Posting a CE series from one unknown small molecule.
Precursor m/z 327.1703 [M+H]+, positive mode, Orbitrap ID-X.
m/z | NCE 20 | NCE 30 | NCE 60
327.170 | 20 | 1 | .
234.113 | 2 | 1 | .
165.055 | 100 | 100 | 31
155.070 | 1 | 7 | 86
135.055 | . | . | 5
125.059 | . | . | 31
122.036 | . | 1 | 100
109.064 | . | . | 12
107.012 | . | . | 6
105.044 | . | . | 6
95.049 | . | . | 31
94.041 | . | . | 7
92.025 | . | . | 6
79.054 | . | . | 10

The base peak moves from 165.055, C9H9O3+, at the lowest energy to 122.036, C7H6O2+, at the highest.
Can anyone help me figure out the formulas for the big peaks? 165.055 C9H9O3+; 125.059 C7H9O2+; 122.036 C7H6O2+; 109.064 C7H9O+; 95.049 C6H7O+; 79.054 C6H7+. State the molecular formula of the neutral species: C19H22N2O3. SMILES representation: COc1cc(OC)cc(C(=O)N2CCC(Nc3ccccc3)C2)c1.
